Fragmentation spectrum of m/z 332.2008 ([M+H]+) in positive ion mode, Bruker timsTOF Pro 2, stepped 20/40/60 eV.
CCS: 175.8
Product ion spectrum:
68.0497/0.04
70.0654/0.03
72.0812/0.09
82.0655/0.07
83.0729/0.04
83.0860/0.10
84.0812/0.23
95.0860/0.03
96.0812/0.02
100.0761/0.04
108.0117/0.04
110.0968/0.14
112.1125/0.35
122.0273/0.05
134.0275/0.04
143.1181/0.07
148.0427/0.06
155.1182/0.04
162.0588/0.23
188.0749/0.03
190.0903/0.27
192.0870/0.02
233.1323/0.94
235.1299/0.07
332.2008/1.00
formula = C15H29N3O3S
smiles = C1CCN(C(=O)C(C)NC2CCN(S(C)(=O)=O)CC2CC)C1
name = 2-[(3-ethyl-1-methanesulfonylpiperidin-4-yl)amino]-1-(pyrrolidin-1-yl)propan-1-one
